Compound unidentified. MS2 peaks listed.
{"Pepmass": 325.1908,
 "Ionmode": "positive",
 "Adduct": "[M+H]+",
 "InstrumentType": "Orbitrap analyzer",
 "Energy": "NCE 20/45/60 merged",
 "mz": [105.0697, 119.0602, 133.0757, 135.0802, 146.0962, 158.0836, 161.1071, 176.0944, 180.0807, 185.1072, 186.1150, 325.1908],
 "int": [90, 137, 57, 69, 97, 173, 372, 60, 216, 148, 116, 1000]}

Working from [M+H]+: M = 325.1908 - 1.0073 = 324.1835 Da.
The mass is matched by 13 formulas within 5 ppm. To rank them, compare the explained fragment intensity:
C20H24N2O2 -0.8 ppm, 100%
C13H21FN8O +4.0 ppm, 86%
C13H24N8S -2.9 ppm, 78%
C17H25FN2O3 -4.3 ppm, 76%
Most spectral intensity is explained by C20H24N2O2; it sits at -0.8 ppm with RDBE 10.
Subformula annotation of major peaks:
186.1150 C12H14N2+, loss of C8H11O2
185.1072 C12H13N2+, loss of C8H12O2
161.1071 C10H13N2+, loss of C10H12O2
158.0836 C10H10N2+, loss of C10H15O2
146.0962 C10H12N+, loss of C10H13NO2
119.0602 C7H7N2+, loss of C13H18O2
105.0697 C8H9+, loss of C12H16N2O2
Assigned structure Cc1cccc(OCC(=O)Nc2ccccc2N2CCCC2)c1C; molecular formula C20H24N2O2.
